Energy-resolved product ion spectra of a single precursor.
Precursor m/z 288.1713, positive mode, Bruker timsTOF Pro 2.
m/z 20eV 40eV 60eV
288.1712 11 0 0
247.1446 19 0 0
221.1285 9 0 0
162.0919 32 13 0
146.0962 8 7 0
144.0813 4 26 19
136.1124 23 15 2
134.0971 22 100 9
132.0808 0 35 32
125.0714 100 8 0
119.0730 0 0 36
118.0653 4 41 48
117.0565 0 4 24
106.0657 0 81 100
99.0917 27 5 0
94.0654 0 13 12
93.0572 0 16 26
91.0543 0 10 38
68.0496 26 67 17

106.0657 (C7H8N+) becomes the base peak at high energy, while 125.0714 (C6H9N2O+) holds that role at low energy.
- Fragmented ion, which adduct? [M+H]+
- Annotate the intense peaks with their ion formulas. 247.1446 C14H19N2O2+, 162.0919 C10H12NO+, 144.0813 C10H10N+, 136.1124 C9H14N+, 134.0971 C9H12N+, 132.0808 C9H10N+, 125.0714 C6H9N2O+, 119.0730 C8H9N+
- Composition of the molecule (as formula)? C16H21N3O2
- SMILES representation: CCCc1ccccc1NC(=O)C(=O)N(C)C(C)CC#N
